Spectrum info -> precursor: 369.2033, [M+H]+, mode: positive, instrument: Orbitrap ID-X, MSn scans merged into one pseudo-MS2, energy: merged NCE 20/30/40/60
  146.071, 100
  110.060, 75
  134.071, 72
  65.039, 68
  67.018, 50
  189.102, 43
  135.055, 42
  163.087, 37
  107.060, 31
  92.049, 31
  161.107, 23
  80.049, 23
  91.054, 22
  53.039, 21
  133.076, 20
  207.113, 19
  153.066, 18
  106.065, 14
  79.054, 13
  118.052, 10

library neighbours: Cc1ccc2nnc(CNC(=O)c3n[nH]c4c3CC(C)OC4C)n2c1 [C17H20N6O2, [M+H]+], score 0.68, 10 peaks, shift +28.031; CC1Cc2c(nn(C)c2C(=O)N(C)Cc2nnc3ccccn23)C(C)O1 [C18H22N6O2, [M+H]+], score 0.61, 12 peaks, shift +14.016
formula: C19H24N6O2
fragments: 189.102 C11H13N2O+; 163.087 C9H11N2O+; 146.071 C8H8N3+; 135.055 C7H7N2O+; 134.071 C7H8N3+; 107.060 C6H7N2+; 92.049 C6H6N+; 65.039 C5H5+
smiles: CCn1nc2c(c1C(=O)NCc1nnc3ccc(C)cn13)CC(C)OC2C
